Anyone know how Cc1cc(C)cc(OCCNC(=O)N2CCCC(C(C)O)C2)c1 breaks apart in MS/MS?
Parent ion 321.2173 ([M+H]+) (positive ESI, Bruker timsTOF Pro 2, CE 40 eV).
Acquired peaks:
strong (>30%): 199.145 181.134 112.113
medium (5-30%): 114.055 113.072 88.040 84.082 70.066
